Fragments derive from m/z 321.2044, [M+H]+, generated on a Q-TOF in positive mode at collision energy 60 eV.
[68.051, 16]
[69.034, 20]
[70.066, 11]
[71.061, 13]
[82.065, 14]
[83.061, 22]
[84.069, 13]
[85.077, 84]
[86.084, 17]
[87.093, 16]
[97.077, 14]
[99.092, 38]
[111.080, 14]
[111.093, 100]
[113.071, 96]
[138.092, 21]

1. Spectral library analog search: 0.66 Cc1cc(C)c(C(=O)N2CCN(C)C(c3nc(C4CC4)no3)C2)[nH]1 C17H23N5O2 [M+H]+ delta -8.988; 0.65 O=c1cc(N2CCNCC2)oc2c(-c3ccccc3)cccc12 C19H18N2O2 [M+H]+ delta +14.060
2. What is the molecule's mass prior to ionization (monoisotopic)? 320.1961
3. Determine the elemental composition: C15H24N6O2
4. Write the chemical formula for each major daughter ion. 138.092 C8H12NO+, 113.071 C5H9N2O+, 111.093 C6H11N2+, 99.092 C5H11N2+, 86.084 C4H10N2+, 85.077 C4H9N2+, 83.061 C4H7N2+, 69.034 C4H5O+
5. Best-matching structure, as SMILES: CC(C)(C)c1nnnn1CC(=O)N1CCN(C(=O)C2CC2)CC1
